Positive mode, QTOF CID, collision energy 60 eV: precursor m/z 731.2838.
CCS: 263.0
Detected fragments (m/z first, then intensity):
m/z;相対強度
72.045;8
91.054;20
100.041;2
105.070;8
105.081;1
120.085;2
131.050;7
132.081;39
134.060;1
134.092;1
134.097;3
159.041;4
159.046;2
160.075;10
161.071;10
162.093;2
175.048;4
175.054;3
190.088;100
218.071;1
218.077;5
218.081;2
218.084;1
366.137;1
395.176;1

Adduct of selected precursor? [2M+H]+
From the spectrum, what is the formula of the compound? C20H19N3O4
Signature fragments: 91.054 = benzyl/tropylium
Moieties: lactam; methoxy; benzene ring; morpholine
Compound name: 6-[3-(3-methoxyphenyl)-1,2,4-oxadiazol-5-yl]-4-methyl-5-phenylmorpholin-3-one
Structure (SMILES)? COc1cccc(-c2noc(C3OCC(=O)N(C)C3c3ccccc3)n2)c1
